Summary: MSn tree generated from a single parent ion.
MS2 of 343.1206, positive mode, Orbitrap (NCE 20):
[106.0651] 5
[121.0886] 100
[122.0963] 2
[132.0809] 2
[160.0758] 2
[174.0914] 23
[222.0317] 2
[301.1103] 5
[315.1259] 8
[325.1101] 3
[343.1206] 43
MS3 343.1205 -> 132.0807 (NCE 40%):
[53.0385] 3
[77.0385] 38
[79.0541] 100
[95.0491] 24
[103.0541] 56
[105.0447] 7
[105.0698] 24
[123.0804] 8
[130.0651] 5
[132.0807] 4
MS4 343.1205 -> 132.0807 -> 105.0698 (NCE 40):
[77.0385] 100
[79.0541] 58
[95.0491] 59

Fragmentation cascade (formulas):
C19H20ClN2O2+ -(C10H10ClNO2)-> C9H10N+ -(CHN)-> C8H9+
Question: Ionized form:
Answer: [M+H]+
Question: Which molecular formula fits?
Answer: C19H19ClN2O2
Question: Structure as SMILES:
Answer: CCc1ccc(NC2CC(=O)N(c3ccc(Cl)cc3C)C2=O)cc1
Question: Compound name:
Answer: 1-(4-chloro-2-methylphenyl)-3-(4-ethylanilino)-2,5-pyrrolidinedione
